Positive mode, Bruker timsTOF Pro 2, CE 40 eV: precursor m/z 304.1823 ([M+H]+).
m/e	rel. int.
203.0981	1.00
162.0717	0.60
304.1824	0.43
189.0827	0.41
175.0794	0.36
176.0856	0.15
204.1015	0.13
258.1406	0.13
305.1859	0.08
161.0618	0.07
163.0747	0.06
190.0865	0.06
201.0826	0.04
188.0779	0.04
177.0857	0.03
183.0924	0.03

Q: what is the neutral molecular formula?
C17H22FN3O
Canonical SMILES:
Cc1cc(N2CCN(CC(C)O)CC2)c2cc(F)ccc2n1
